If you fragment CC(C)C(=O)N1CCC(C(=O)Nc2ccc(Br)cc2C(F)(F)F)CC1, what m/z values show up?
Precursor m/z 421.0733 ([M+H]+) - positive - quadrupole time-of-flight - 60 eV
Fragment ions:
77.0387 [0.05] C6H5+
82.0657 [0.07] C5H8N+
84.0446 [0.03] C4H6NO+
84.0810 [0.77] C5H10N+
93.0576 [0.07] C6H7N+
94.0654 [0.46] C6H8N+
112.0762 [1.00] C6H10NO+
Collision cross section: 187.6
